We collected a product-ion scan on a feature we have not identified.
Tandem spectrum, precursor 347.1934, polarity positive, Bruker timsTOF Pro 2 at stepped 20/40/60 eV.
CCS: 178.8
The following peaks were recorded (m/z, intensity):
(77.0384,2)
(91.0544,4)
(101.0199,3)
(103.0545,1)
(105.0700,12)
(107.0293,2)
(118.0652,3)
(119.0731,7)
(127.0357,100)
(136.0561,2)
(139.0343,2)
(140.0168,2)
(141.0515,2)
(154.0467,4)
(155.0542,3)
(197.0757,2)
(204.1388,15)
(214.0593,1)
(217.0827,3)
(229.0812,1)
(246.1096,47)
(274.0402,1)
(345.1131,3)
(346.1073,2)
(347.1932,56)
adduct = [M+H]+
formula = C20H24F2N2O
groups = alcohol, secondary amine, tertiary amine, benzene ring, piperidine, aryl fluoride
smiles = OC1CCN(Cc2ccc(CNCc3cc(F)ccc3F)cc2)CC1
